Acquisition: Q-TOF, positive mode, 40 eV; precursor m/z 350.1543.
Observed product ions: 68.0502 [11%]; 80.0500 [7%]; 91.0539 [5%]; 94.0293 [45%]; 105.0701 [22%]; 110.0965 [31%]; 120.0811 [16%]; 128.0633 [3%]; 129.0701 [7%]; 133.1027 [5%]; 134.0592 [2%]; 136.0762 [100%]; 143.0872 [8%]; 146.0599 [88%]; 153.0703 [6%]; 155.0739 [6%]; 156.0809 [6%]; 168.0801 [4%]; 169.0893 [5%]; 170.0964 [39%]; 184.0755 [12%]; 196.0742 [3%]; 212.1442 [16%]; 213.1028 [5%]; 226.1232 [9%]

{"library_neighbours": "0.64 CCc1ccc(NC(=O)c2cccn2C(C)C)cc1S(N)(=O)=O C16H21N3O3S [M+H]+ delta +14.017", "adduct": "[M+H]+", "neutral_mass": "349.1460", "candidate_formulas": "C17H23N3O3S (+2.9 ppm), C14H21F2N3O5 (+6.0 ppm), C12H27ClF2N3O2P (-7.8 ppm), C15H22F3N3OS (+9.9 ppm); 60 CHNOPSFCl formulas within 10 ppm", "formula": "C17H23N3O3S", "smiles": "CNS(=O)(=O)Cc1cccc(CNC(=O)c2cccn2C(C)C)c1"}
